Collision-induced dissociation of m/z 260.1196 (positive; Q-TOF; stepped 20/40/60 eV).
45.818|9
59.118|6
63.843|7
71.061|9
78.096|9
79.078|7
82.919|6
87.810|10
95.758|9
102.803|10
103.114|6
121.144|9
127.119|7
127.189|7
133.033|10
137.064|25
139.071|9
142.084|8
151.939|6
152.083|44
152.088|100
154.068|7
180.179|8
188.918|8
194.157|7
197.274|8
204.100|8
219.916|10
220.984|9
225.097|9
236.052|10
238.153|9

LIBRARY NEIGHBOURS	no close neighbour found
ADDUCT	[M+H]+
FORMULA	C14H14FN3O
FRAGMENTS	152.088 C9H11FN+, 137.064 C8H8FN+, 133.033 C8H4FN+
SMILES	n1cc(C(=O)NC2(c3ccc(F)cc3)CC2)c(C)[nH]1
